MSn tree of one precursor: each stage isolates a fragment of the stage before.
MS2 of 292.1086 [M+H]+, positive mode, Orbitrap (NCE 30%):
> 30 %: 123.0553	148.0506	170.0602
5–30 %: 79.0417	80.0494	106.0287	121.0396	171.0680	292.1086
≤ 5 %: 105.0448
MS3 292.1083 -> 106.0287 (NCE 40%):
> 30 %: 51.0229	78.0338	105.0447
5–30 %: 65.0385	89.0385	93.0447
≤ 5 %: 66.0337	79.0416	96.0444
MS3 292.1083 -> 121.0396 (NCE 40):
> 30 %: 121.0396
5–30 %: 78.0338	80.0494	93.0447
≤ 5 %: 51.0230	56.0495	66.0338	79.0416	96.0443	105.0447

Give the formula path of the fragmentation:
C17H14N3O2+ -(C11H10N2O)-> C6H4NO+
C17H14N3O2+ -(C11H9NO)-> C6H5N2O+
{"formula": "C17H13N3O2", "smiles": "O=C(NN=Cc1c(O)ccc2ccccc12)c1ccncc1"}
